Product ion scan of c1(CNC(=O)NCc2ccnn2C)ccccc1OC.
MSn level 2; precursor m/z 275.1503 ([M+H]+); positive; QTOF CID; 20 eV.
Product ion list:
Big peaks (30-100%):
121.065 [C8H9O+] 138.067 [C6H8N3O+]
Mid-size peaks (5-30%):
83.061 [C4H7N2+] 91.055 [C7H7+] 95.061 [C5H7N2+] 275.151 [C14H19N4O2+]
Small peaks (0-5%):
93.071 [C7H9+] 203.118 215.119
